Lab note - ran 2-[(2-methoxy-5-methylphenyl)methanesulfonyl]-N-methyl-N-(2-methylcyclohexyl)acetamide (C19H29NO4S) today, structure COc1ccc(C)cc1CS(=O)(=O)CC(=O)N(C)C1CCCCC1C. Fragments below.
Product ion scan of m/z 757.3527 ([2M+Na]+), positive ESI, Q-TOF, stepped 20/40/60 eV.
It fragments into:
(105.071; 2) "C8H9+",(135.081; 17) "C9H11O+",(326.210; 6)
(390.172; 100) "C19H29NNaO4S+",(757.354; 2)
